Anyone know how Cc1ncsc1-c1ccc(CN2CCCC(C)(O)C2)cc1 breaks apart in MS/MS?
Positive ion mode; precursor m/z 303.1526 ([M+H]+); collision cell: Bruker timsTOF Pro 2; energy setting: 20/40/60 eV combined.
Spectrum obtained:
188.054  1.000
303.153  0.192
128.063  0.106
161.043  0.059
285.143  0.055
117.071  0.034
115.055  0.020
CCS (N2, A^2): 177.8
